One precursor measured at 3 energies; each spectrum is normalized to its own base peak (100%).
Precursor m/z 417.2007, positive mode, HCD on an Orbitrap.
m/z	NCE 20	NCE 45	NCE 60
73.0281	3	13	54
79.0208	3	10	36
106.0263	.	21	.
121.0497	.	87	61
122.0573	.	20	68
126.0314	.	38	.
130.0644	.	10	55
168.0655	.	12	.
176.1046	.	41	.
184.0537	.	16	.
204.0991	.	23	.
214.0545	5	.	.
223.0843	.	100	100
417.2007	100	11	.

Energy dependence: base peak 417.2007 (C21H26N6NaO2+) at low CE -> 223.0843 (C12H12N2NaO+) at high CE.
ADDUCT: [M+Na]+
FORMULA: C21H26N6O2
SMILES: O=C(CCC(=O)N1CCC(c2ccccc2)=N1)N1CCCC(Cn2ccnn2)C1
